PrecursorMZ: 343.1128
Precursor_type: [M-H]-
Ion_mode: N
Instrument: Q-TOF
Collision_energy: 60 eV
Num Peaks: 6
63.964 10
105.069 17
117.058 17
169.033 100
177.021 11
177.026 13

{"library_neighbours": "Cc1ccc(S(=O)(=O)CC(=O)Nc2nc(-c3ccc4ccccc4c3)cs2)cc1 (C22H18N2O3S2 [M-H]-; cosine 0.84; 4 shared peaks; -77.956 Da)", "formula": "C18H20N2O3S", "fragments": "177.026 C9H7NOS-; 169.033 C8H9O2S-; 117.058 C8H7N-; 105.069 C8H9-; 63.964 O2S-", "groups": "lactam, sulfonamide, benzene ring", "smiles": "Cc1ccc(S(=O)(=O)NC2CCN(c3ccccc3)C2=O)cc1C", "name": "3,4-dimethyl-N-(2-oxo-1-phenylpyrrolidin-3-yl)benzene-1-sulfonamide"}
